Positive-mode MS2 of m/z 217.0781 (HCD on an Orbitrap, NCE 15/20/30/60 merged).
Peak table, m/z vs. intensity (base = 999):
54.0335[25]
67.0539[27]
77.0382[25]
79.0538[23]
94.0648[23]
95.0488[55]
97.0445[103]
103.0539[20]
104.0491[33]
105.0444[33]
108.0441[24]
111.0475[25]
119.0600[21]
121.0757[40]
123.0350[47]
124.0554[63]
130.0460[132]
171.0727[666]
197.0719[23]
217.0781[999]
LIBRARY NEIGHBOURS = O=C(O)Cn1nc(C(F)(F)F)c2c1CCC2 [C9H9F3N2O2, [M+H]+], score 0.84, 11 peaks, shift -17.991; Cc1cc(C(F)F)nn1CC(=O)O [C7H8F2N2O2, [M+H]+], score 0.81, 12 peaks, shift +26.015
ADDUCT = [M+H]+
NEUTRAL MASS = 216.0710
CANDIDATE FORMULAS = C9H10F2N2O2 (-1.0 ppm), C4H11ClF2N6 (+3.0 ppm), C10H14FO2P (-3.3 ppm), C11H14ClFO (-4.2 ppm), C12H9FN2O (+4.3 ppm); 6 CHNOPSFCl formulas within 5 ppm
FORMULA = C9H10F2N2O2
FRAGMENTS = 171.0727 C8H9F2N2+, 124.0554 C7H7FN+, 123.0350 C6H4FN2+, 121.0757 C7H9N2+, 104.0491 C7H6N+
NEUTRAL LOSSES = CH2O2 (formic acid (or H2O + CO)) to 171.0727
SMILES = O=C(O)Cn1nc(C(F)F)c2c1CCC2
